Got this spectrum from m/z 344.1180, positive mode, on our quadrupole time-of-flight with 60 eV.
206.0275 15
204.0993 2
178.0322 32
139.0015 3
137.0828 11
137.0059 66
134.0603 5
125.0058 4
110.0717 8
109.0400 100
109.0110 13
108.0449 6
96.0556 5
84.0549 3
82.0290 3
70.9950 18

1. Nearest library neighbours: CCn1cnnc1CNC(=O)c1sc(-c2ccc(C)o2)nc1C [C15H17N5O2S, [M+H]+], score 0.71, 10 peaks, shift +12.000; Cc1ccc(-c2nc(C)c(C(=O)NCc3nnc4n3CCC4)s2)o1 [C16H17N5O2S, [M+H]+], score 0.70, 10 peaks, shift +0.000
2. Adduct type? [M+H]+
3. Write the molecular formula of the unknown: C16H17N5O2S
4. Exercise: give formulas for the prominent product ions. 206.0275 C10H8NO2S+, 178.0322 C9H8NOS+, 137.0828 C6H9N4+, 110.0717 C5H8N3+, 96.0556 C4H6N3+
5. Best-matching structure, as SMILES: Cc1ccc(-c2nc(C)c(C(=O)N3CCn4c(C)nnc4C3)s2)o1
